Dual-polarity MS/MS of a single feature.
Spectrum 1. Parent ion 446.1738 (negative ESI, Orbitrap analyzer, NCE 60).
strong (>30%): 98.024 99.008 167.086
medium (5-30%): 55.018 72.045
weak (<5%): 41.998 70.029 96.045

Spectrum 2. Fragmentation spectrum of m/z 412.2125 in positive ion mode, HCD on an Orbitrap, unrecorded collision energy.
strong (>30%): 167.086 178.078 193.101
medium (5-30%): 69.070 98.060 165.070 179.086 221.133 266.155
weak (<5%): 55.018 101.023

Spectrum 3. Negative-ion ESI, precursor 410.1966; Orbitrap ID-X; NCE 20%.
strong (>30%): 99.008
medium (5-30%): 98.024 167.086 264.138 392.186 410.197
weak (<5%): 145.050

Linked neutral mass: 411.2044 from 446.1738 as [M+Cl]-; 411.2052 from 412.2125 as [M+H]+; 411.2039 from 410.1966 as [M-H]-
Question: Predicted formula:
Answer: C24H29NO5
Question: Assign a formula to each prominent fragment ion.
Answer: from the [M+H]+ precursor, 193.101 C15H13+, 179.086 C14H11+, 178.078 C14H10+, 167.086 C13H11+, 165.070 C13H9+
Question: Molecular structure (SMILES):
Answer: CCOC(=O)C(C)CC(Cc1ccc(-c2ccccc2)cc1)NC(=O)CCC(=O)O
Question: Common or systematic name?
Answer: Sacubitril
